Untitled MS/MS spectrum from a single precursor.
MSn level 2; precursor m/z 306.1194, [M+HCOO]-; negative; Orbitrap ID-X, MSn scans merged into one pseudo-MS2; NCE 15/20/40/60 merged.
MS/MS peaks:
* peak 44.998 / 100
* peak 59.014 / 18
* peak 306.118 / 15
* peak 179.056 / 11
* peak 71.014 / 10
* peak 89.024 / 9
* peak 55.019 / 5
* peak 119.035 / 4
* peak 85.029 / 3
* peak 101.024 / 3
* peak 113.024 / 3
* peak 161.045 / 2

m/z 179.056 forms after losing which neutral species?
C6H9NO2
Diagnostic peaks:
113.024 = hexuronic-acid or hexose ring fragment; 59.014 = acetate or sugar cross-ring ion
MolecularFormula:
C11H19NO6
Hydrogen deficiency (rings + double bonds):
3
So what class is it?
Organooxygen compounds / Carbohydrates and carbohydrate conjugates
Report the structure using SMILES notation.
CC(C#N)C(C)OC1OC(CO)C(O)C(O)C1O
